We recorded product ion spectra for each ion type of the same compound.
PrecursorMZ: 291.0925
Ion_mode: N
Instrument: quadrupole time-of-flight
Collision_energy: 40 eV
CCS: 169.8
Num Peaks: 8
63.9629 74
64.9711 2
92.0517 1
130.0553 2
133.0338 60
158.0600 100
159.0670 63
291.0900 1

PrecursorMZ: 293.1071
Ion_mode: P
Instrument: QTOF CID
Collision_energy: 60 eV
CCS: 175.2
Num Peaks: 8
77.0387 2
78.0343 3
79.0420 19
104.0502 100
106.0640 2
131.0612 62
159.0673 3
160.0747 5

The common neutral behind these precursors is 292.0998 from 291.0925 as [M-H]-; 292.0998 from 293.1071 as [M+H]+.
{"formula": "C13H16N4O2S", "fragments": "from the [M-H]- precursor, 159.0670 C8H7N4-; 133.0338 C5H9O2S-; 63.9629 O2S-", "smiles": "O=S(=O)(CCC1CC1)Nc1cc(-c2ccncc2)n[nH]1"}
